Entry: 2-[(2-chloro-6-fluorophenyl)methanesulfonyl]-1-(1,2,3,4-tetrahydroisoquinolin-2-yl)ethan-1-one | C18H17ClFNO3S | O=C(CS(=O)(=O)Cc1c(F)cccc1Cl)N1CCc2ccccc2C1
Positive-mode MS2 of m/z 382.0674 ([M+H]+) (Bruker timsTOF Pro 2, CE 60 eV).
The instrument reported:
# Tall, >30%
143.006
# Medium, 5-30%
107.030, 108.038, 117.069, 132.082
# Short, <5%
115.055, 116.063, 116.991, 118.067, 142.066
